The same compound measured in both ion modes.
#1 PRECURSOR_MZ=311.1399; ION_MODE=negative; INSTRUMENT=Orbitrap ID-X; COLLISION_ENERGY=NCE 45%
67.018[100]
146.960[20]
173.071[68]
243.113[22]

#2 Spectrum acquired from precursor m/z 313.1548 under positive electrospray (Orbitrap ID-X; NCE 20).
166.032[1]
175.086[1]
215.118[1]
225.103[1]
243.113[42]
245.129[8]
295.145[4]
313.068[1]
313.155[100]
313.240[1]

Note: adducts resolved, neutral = 312.1472 from 311.1399 as [M-H]-; 312.1475 from 313.1548 as [M+H]+.
FORMULA: C18H20N2O3
FRAGMENTS: from the [M+H]+ precursor, 295.145 C18H19N2O2+; 245.129 C14H17N2O2+; 243.113 C14H15N2O2+
SMILES: CC(C)C(=O)N1CCCc2ccc(NC(=O)c3ccco3)cc21
